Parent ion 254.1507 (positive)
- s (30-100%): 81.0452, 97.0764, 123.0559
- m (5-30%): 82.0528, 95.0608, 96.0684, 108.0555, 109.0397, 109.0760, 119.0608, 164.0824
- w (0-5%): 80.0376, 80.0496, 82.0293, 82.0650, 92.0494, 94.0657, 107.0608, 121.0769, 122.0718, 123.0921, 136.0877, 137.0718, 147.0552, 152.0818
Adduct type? [M+H]+
Formula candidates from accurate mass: C12H19N3O3 (+3.1 ppm), C10H24NO4P (-3.4 ppm), C10H21F2N3S (+3.9 ppm), C11H24ClNO3 (-4.1 ppm), C7H20ClN7O (+6.5 ppm); 8 CHNOPSFCl formulas within 10 ppm
Anyone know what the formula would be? C12H19N3O3
PRECURSOR_FORMULA: C12H20N3O3+
Resolved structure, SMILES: CCCCC(NC(=O)c1cc(C)nn1C)C(=O)O
Instrument: Bruker timsTOF Pro 2
CE: 60 eV
Collision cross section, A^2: 164.6
